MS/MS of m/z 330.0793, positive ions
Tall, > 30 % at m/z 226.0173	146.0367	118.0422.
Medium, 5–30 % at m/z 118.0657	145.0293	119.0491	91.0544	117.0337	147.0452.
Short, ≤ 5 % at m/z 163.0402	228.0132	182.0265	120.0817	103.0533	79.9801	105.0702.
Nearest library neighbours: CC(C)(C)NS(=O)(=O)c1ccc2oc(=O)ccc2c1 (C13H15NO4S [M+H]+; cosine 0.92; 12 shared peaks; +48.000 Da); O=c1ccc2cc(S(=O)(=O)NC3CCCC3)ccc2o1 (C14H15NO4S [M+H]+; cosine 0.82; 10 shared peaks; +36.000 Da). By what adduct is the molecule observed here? [M+H]+. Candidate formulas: C15H17F2NOS2 (+0.2 ppm), C17H15NO4S (-0.5 ppm), C14H13F2NO6 (+2.8 ppm), C11H18Cl2F5N (-4.9 ppm); 73 CHNOPSFCl formulas within 10 ppm. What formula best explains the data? C17H15NO4S. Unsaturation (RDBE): 11. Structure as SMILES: CC(NS(=O)(=O)c1ccc2oc(=O)ccc2c1)c1ccccc1. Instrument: Bruker timsTOF Pro 2. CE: 40 eV. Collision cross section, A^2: 172.1.
